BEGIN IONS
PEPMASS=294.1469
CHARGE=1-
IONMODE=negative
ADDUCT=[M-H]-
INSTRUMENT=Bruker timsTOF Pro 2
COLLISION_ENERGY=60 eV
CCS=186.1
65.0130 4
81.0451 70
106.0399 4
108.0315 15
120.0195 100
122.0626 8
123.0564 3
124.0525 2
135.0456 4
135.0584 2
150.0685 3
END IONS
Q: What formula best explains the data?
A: C14H21N3O4
Q: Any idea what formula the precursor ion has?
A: C14H20N3O4-
Q: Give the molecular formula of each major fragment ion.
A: 135.0456 C8H7O2-, 122.0626 C7H8NO-, 120.0195 C5H2N3O-, 106.0399 C5H4N3-, 81.0451 C4H5N2-, 65.0130 C3HN2-
Q: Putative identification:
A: 3-ethoxy-2,2-dimethyl-1-(5-methyl-1H-pyrazole-3-amido)cyclobutane-1-carboxylic acid
Q: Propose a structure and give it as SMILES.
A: CCOC1CC(NC(=O)c2cc(C)[nH]n2)(C(=O)O)C1(C)C
